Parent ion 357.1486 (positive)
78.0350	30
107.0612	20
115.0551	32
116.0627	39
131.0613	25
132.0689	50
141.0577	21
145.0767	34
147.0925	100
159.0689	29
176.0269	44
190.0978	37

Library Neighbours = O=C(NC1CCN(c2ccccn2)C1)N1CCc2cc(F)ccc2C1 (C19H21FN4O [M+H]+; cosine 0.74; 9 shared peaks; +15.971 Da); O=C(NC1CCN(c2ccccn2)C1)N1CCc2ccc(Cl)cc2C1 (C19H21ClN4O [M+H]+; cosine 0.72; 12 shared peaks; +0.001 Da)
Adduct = [M+H]+
Formula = C19H21ClN4O
Precursor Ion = C19H22ClN4O+
Fragments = 176.0269 C10H7ClN+; 147.0925 C9H11N2+; 132.0689 C8H8N2+
Rdbe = 11
Name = 5-chloro-N-[1-(pyridin-2-yl)pyrrolidin-3-yl]-1,2,3,4-tetrahydroisoquinoline-2-carboxamide
Smiles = O=C(NC1CCN(c2ccccn2)C1)N1CCc2c(Cl)cccc2C1
Instrument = Bruker timsTOF Pro 2
Collision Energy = 60 eV
Ccs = 181.3
